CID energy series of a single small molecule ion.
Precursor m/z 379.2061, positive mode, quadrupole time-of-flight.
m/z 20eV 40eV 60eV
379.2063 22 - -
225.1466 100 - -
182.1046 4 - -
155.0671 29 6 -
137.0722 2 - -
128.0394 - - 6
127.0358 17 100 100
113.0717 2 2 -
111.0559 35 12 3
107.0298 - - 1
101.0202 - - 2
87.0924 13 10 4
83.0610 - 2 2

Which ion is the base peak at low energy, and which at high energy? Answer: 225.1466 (C9H17N6O+) and 127.0358 (C7H5F2+), respectively.
- Ionized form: [M+H]+
- Neutral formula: C18H24F2N6O
- Structure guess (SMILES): CCC(c1ccc(F)cc1F)N1CCN(C(=O)c2cn(CCN)nn2)CC1
